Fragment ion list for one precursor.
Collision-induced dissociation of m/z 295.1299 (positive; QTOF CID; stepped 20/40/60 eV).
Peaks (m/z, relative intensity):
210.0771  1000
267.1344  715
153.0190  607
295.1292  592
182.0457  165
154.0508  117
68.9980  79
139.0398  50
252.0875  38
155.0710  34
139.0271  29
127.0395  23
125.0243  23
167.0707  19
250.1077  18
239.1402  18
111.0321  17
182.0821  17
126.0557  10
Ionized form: [M+H]+
Uncharged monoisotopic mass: 294.1216
Which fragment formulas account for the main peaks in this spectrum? 267.1344 C13H19N2O4+, 210.0771 C10H12NO4+, 153.0190 C7H5O4+
Formula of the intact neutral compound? C14H18N2O5
Deduced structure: c1c(C(=O)N2CCCNC(=O)C2CC)occ(OC)c1=O
